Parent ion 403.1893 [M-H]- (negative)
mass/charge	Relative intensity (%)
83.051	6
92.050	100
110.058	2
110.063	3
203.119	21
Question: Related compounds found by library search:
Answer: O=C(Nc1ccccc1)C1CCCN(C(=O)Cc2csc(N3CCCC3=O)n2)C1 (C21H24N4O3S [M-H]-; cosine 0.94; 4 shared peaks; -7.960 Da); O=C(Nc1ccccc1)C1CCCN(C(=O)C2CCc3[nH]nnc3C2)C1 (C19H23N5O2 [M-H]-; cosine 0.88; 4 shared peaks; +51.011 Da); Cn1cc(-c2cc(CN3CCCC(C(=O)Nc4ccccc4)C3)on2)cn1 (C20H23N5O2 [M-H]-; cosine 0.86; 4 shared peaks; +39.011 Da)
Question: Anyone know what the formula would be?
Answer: C22H24N6O2
Question: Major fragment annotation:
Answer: 203.119 C12H15N2O-, 92.050 C6H6N-, 83.051 C5H7O-
Question: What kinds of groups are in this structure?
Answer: amide, urea, benzene ring, pyridine, piperidine, pyrazole
Question: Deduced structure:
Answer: O=C(Nc1ccccc1)C1CCCN(C(=O)NCc2ccnc(-n3cccn3)c2)C1
Question: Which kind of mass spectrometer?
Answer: Bruker timsTOF Pro 2
Question: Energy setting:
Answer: 60 eV
Question: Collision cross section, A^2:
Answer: 197.8
